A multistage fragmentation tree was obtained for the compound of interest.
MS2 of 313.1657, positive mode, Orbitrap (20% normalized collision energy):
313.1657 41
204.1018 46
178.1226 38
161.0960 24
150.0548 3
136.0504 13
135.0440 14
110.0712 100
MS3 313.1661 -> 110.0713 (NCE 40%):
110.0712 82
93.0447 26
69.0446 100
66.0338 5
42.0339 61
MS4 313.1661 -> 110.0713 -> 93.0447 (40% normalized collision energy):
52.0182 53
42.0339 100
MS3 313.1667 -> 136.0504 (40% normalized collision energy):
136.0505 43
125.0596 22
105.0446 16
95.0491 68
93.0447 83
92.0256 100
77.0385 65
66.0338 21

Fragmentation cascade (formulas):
C17H21N4O2+ -(C12H13NO2)-> C5H8N3+ -(H3N)-> C5H5N2+
C17H21N4O2+ -(C11H15NO)-> C6H6N3O+
ADDUCT	[M+H]+
FORMULA	C17H20N4O2
SMILES	COc1ccc(C2CCCN2C(=O)Nc2ccnc(C)n2)cc1
